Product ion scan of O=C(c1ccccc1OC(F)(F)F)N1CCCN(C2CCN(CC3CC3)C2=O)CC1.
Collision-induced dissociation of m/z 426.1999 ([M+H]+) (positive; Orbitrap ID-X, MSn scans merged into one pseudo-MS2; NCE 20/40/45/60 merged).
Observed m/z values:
m/z 75.023 | 70 / 84.081 | 27 / 95.029 | 24 / 113.040 | 41 / 123.024 | 82 / 123.035 | 78 / 174.091 | 11 / 189.016 | 99 / 246.073 | 73 / 258.073 | 34 / 315.131 | 31 / 426.200 | 100
